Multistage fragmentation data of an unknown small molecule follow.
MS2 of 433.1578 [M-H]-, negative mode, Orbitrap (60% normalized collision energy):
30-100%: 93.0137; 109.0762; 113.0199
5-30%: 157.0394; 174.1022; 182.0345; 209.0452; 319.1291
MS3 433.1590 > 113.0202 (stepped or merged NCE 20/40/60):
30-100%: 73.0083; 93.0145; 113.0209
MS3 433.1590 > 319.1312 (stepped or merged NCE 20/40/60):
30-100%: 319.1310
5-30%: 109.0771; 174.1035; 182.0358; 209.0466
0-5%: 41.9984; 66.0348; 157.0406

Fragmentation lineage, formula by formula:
C23H19F2N6O- -(C17H16N6O)-> C6H3F2-
C23H19F2N6O- -(C6H4F2)-> C17H15N6O-
Determine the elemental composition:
C23H20F2N6O
Structural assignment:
Cc1nn(-c2ccc(Nc3ccc(NC(=O)c4c(F)cccc4F)cc3)nn2)c(C)c1C
